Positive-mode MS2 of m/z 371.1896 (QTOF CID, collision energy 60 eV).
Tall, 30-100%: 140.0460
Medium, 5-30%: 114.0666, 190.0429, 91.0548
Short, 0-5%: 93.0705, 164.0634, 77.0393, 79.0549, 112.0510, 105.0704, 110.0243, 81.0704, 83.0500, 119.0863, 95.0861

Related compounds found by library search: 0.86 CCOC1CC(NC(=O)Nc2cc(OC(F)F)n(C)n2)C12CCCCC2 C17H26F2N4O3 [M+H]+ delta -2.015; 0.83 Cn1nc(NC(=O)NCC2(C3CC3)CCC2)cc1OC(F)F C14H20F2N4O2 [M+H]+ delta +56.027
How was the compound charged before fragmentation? [M+H]+
MolecularFormula: C17H24F2N4O3
Determine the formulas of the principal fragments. 190.0429 C6H6F2N3O2+, 164.0634 C5H8F2N3O+, 114.0666 C4H8N3O+, 112.0510 C4H6N3O+, 91.0548 C7H7+
If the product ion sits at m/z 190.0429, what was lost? C11H19NO
Annotation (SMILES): C1(C2CCOCC2)N(C(=O)Nc2cc(OC(F)F)n(C)n2)CC12CCC2
Can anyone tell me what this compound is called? N-[5-(difluoromethoxy)-1-methyl-1H-pyrazol-3-yl]-1-(oxan-4-yl)-2-azaspiro[3.3]heptane-2-carboxamide
